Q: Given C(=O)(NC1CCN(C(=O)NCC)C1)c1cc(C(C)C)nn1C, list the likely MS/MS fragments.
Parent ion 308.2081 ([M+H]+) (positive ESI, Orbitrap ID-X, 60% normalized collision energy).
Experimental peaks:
    70.065:10 "C4H8N+"
    81.045:3 "C4H5N2+"
    83.060:4 "C4H7N2+"
    109.040:4 "C5H5N2O+"
    150.103:5 "C8H12N3+"
    151.087:100 "C8H11N2O+"
